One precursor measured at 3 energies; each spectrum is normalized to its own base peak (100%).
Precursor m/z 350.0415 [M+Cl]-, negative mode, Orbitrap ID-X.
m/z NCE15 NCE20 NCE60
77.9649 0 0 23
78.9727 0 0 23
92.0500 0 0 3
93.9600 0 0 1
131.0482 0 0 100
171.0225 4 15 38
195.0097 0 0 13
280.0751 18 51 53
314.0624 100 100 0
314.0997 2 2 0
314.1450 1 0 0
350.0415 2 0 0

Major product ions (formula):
314.0624 C12H16N3O3S2-; 78.9727 HNO2S-; 77.9649 NO2S-
Which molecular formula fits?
C12H17N3O3S2
Structure, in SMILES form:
NS(=O)(=O)c1ccc(NC(=S)NCC2CCCO2)cc1
Title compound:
4-({[(tetrahydro-2-furanylmethyl)amino]carbothioyl}amino)benzenesulfonamide
